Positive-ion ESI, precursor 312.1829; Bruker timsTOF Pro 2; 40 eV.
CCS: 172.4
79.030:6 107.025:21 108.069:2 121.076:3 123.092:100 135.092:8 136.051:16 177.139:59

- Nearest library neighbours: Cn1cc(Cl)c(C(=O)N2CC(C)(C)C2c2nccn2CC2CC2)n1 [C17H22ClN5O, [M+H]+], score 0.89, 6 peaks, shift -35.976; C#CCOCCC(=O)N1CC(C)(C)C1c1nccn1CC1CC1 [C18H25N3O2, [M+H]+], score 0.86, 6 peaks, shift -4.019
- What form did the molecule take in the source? [M+H]+
- MONOISOTOPIC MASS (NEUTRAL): 311.1746
- Predicted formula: C17H21N5O
- Major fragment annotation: 177.139 C11H17N2+; 136.051 C6H6N3O+; 135.092 C8H11N2+; 123.092 C7H11N2+; 121.076 C7H9N2+; 107.025 C5H3N2O+; 79.030 C4H3N2+
- Compound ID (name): 3-{2-[1-(cyclopropylmethyl)-1H-imidazol-2-yl]-3,3-dimethylazetidine-1-carbonyl}pyridazine
- Write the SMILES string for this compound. CC1(C)CN(C(=O)c2cccnn2)C1c1nccn1CC1CC1
